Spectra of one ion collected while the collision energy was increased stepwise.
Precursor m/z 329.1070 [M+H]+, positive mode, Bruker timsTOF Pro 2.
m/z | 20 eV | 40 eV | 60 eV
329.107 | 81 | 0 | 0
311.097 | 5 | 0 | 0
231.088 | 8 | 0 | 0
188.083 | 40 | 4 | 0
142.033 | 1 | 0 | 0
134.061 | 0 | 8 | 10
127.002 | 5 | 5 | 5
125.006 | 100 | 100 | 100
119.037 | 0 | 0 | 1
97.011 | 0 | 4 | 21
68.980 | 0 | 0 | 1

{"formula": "C16H16N4O2S", "smiles": "COc1ccc(-c2nc(CNC(=O)c3ccc(C)s3)n[nH]2)cc1", "name": "N-{[5-(4-methoxyphenyl)-1H-1,2,4-triazol-3-yl]methyl}-5-methylthiophene-2-carboxamide"}
